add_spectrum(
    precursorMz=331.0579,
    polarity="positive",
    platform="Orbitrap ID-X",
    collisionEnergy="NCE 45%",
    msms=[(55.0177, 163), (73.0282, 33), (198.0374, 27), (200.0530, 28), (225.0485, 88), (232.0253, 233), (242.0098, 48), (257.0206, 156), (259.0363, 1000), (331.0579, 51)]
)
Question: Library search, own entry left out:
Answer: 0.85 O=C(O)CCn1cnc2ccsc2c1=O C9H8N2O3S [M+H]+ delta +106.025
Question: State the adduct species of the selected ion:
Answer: [M+H]+
Question: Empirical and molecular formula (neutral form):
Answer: C16H14N2O2S2
Question: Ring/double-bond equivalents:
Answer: 11
Question: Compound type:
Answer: Organoheterocyclic compounds > Thienopyrimidines
Question: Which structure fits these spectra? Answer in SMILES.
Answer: Cc1ccc(-c2csc3ncnc(SCCC(=O)O)c23)cc1
Question: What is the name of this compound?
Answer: TTP 22
